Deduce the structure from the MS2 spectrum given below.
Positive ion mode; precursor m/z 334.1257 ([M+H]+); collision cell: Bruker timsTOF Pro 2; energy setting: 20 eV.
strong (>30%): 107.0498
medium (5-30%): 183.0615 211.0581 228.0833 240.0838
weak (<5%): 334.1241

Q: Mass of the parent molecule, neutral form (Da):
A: 333.1176
Q: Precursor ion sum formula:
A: C18H18F2NO3+
Q: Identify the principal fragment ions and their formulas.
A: 240.0838 C12H12F2NO2+, 228.0833 C11H12F2NO2+, 211.0581 C11H9F2O2+, 183.0615 C10H9F2O+
Q: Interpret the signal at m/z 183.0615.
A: C10H9F2O+
Q: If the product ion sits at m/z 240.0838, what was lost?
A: C6H6O
Q: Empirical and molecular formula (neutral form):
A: C18H17F2NO3
Q: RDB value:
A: 10
Q: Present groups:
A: amide, phenol, benzene ring
Q: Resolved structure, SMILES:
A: O=C(NCc1ccc(O)cc1)C1Cc2ccccc2OC1C(F)F
